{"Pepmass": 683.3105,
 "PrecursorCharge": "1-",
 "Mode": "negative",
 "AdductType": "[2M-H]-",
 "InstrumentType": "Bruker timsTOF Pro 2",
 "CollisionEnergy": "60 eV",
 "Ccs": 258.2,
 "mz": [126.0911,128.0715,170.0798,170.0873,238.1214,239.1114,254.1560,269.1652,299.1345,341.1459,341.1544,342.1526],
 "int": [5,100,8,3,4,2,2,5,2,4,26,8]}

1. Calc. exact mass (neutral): 342.1580
2. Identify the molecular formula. C19H22N2O4
3. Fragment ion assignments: 269.1652 C17H21N2O-; 128.0715 C6H10NO2-; 126.0911 C7H12NO-
4. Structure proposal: CC(=O)N1C=Cc2ccccc2C1CC(=O)NC1(C(=O)O)CCCC1
